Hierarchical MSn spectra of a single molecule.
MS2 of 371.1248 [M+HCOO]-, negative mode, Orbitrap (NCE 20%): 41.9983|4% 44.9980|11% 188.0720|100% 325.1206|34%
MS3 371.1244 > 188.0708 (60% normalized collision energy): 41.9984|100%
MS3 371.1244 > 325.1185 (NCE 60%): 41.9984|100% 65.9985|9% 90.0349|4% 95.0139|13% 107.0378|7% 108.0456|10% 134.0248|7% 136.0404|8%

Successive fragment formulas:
C19H19N2O6- -(C8H9NO4)-> C11H10NO2-
C19H19N2O6- -(CH2O2)-> C18H17N2O4-
{"formula": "C18H18N2O4", "smiles": "O=C(NCC1(O)CCc2ccccc21)Nc1ccc2c(c1)OCO2"}
